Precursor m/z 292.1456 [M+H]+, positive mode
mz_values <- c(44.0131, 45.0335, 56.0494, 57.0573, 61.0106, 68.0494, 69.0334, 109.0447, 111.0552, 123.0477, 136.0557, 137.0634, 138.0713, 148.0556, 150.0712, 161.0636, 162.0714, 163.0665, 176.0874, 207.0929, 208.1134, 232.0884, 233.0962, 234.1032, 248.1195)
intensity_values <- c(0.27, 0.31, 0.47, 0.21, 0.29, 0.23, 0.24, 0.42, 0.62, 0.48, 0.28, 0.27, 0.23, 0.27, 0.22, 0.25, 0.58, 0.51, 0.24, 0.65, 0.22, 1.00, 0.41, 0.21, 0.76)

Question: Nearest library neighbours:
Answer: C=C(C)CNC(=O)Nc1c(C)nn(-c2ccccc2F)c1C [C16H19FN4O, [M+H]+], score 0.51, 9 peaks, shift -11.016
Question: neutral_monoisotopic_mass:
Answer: 291.1383
Question: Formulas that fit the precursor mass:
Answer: C15H18FN3O2 (+0.1 ppm), C16H22NO2P (-1.7 ppm), C12H22ClF4N (+2.2 ppm), C10H21F4N3S (-3.1 ppm); 11 CHNOPSFCl formulas within 5 ppm
Question: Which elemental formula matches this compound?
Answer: C15H18FN3O2
Question: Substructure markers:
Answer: 109.0447 = fluorobenzyl
Question: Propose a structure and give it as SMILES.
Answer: CC1CC(=O)NN=C1c1ccc(N2CCOCC2)c(F)c1
Question: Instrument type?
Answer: Orbitrap ID-X
Question: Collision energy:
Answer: NCE 60
